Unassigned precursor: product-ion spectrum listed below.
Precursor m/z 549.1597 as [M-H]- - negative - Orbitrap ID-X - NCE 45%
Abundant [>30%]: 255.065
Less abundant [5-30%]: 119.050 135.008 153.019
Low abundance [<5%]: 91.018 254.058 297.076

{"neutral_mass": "550.1686", "precursor_ion": "C26H29O13-", "fragments": "255.065 C15H11O4-, 153.019 C7H5O4-, 135.008 C7H3O3-, 119.050 C8H7O-", "formula": "C26H30O13", "rdbe": "12", "class": "Phenylpropanoids and polyketides / Flavonoids", "np_class": "Shikimates and Phenylpropanoids / Flavonoids", "groups": "ketone; phenol; alcohol; glycoside; benzene ring", "smiles": "OC1C(CO)OC(Oc2ccc(C=CC(=O)c3ccc(O)cc3O)cc2)C(OC2OCC(O)(CO)C2O)C1O", "name": "Isoliquiritin apioside", "main_family": "Fabaceae"}
